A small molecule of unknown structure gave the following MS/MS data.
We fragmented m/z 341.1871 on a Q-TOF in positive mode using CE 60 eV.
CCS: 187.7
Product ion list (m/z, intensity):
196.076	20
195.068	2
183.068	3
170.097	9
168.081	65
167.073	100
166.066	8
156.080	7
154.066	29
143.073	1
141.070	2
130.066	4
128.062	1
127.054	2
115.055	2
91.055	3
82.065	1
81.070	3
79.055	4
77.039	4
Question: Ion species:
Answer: [M+H]+
Question: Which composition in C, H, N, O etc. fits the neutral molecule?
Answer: C20H24N2O3
Question: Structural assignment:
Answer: O=C(C1CC1c1ccnc2ccccc12)N1CC(CO)CC(CO)C1
